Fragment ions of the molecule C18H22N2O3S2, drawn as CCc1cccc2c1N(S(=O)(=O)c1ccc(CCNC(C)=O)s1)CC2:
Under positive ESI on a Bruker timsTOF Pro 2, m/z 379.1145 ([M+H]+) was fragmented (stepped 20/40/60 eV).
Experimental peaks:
(117.0584;0.03) C8H7N+;(118.0657;0.04) C8H8N+;(132.0817;0.43) C9H10N+;
(146.0973;0.15) C10H12N+;(147.1050;1.00) C10H13N+;(162.0922;0.03)
